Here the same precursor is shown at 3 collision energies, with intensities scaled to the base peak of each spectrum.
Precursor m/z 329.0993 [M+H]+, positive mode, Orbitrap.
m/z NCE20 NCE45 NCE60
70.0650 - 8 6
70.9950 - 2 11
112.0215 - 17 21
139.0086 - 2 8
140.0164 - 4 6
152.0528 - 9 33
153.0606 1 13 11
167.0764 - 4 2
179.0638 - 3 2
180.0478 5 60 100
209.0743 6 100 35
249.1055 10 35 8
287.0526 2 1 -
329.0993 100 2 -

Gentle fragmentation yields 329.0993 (C14H21N2O3S2+) as the main ion, while stronger fragmentation makes 180.0478 (C9H10NOS+) the main ion.
1. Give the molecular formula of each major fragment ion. 249.1055 C13H17N2OS+, 209.0743 C10H13N2OS+, 180.0478 C9H10NOS+, 153.0606 C8H11NS+, 152.0528 C8H10NS+, 112.0215 C5H6NS+, 70.9950 C3H3S+
2. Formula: C14H20N2O3S2
3. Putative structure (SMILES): Cc1nc(CC2CC2)sc1C(=O)N1CCC(S(C)(=O)=O)C1
